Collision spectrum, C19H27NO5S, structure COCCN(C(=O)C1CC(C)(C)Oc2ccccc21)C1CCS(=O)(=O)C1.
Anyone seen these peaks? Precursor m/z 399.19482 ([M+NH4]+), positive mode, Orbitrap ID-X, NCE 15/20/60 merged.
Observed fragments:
44.04944  2, 91.05411  8, 105.06979  3, 107.04906  10, 119.04908  17, 133.02840  2, 133.06482  9, 133.10115  4, 146.07266  5, 161.09614  100, 162.05839  16, 194.08469  19, 350.14211  3, 382.16845  23
